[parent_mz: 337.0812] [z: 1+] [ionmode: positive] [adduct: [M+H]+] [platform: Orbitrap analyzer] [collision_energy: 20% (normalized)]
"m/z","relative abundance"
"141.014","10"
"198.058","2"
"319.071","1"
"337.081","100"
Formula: C16H14F2N2O2S
Smiles: CC1(C)CC(=O)c2sc(NC(=O)c3c(F)cccc3F)nc2C1
